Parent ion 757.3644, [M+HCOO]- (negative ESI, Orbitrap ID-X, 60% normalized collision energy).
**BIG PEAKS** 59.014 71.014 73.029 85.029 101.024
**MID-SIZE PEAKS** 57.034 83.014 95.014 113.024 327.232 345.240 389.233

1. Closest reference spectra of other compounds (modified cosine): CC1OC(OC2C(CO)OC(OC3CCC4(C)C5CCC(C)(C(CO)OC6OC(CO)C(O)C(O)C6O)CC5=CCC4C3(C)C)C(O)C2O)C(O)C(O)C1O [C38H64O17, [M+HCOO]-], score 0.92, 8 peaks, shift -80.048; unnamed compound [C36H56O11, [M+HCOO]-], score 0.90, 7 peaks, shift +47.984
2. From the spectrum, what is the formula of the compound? C36H56O14
3. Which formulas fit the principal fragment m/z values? 101.024 C4H5O3-; 85.029 C4H5O2-; 73.029 C3H5O2-; 71.014 C3H3O2-; 59.014 C2H3O2-
4. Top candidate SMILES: COC1C(O)C(C)OC(OC2C(CO)OC(OC3CC(O)C4(C)C(CCC5C4CCC4(C)C(C6=CC(=O)OC6)CCC54O)C3)C(O)C2O)C1O
